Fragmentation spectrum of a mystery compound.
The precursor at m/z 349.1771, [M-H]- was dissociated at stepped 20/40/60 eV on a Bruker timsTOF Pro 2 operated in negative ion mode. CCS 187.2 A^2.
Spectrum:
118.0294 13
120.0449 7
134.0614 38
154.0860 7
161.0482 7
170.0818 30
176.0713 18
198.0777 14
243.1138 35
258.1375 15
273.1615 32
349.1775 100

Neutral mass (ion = [M-H]-): 349.1771 + 1.0073 = 350.1844 Da.
Taking C18H26N2O5 from the 43 candidates at 10 ppm (+0.6 ppm error, RDBE 7).
MS2 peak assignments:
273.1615 C16H21N2O2-, loss of C2H4O3
243.1138 C14H15N2O2-, loss of C4H10O3
198.0777 C9H12NO4-, loss of C9H13NO
176.0713 C10H10NO2-, loss of C8H15NO3
170.0818 C8H12NO3-, loss of C10H13NO2
134.0614 C8H8NO-, loss of C10H17NO4
118.0294 C7H4NO-, loss of C11H21NO4
Annotation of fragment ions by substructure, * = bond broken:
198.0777 *C(=O)CN1CCCC1(COC)C(=O)O
176.0713 *C(=O)N(C)Cc1ccc(OC)cc1
170.0818 *CN1CCCC1(COC)C(=O)O
Solution: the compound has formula C18H26N2O5 and SMILES COCC1(C(=O)O)CCCN1CC(=O)N(C)Cc1ccc(OC)cc1.
